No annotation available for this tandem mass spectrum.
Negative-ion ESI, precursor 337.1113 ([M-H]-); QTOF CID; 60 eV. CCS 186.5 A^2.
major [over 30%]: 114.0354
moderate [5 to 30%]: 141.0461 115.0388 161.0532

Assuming [M-H]-, what neutral mass results? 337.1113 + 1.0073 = 338.1186 Da.
Mass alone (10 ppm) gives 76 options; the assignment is C18H15FN4O2, error +2.0 ppm, RDBE 13.
Major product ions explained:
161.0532 C9H6FN2-, loss of C9H8N2O2
141.0461 C9H5N2-, loss of C9H9FN2O2
114.0354 C8H4N-, loss of C10H10FN3O2
Conclusion: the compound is n1(-c2ccc(C(=O)Nc3ccc(CC(N)=O)cc3)cc2F)cccn1, formula C18H15FN4O2.
